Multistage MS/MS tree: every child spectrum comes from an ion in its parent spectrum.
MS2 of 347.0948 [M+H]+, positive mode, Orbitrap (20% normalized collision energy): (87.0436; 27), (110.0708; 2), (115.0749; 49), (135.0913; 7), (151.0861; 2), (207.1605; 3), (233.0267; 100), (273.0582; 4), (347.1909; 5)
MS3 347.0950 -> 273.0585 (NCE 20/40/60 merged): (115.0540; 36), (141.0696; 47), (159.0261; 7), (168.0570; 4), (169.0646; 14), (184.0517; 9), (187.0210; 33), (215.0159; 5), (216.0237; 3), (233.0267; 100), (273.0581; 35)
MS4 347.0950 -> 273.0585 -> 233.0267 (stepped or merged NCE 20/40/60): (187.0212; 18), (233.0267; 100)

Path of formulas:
C18H19O5S+ -(C3H6O2)-> C15H13O3S+ -(C3H4)-> C12H9O3S+
1. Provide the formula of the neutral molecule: C18H18O5S
2. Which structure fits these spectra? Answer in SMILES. CCOC(=O)C(C)(C)Oc1cccc2c1S(=O)(=O)c1ccccc1-2
